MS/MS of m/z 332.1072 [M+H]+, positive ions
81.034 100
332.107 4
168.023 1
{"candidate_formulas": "C16H17N3O3S (+2.6 ppm), C8H16ClF2N7O3 (+8.5 ppm), C13H18F5NOS (-9.1 ppm), C10H22ClN3O5S (+9.2 ppm); 69 CHNOPSFCl formulas within 10 ppm", "formula": "C16H17N3O3S", "precursor_ion": "C16H18N3O3S+", "fragments": "81.034 C5H5O+", "name": "3-(furan-2-yl)-4-[(furan-2-yl)methyl]-5-(oxan-4-ylsulfanyl)-4H-1,2,4-triazole", "smiles": "c1coc(Cn2c(SC3CCOCC3)nnc2-c2ccco2)c1", "instrument": "Bruker timsTOF Pro 2", "collision_energy": "stepped 20/40/60 eV", "ccs": "175.5"}
